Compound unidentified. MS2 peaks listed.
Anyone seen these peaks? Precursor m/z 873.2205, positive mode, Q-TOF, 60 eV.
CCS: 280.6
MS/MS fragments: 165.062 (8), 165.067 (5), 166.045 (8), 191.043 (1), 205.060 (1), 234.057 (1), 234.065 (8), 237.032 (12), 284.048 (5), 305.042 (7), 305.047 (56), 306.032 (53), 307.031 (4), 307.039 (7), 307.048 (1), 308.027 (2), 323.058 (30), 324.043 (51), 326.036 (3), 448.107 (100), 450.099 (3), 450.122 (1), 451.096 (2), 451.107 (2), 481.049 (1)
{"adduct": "[2M+Na]+", "formula": "C20H19N5O4S", "smiles": "O=C(CSc1nnc(-c2ccco2)n1-c1ccccc1)NC(=O)CN1CCCC1=O"}
